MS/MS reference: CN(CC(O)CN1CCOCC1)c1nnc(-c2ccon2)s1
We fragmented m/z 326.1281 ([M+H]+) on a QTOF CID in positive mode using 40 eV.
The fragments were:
95.025 | 13 / 100.076 | 24 "C5H10NO+" / 114.092 | 3 "C6H12NO+" / 122.036 | 25 / 126.092 | 8 "C7H12NO+" / 128.028 | 3 "C4H6N3S+" / 144.103 | 8 "C7H14NO2+" / 151.992 | 7 "C5H2N3OS+" / 167.039 | 10 "C6H7N4S+" / 172.055 | 3 "C6H10N3OS+"
195.034 | 37 "C7H7N4OS+" / 197.050 | 2 "C7H9N4OS+" / 209.050 | 2 "C8H9N4OS+" / 211.066 | 4 "C8H11N4OS+" / 221.050 | 5 "C9H9N4OS+" / 239.061 | 100 "C9H11N4O2S+"
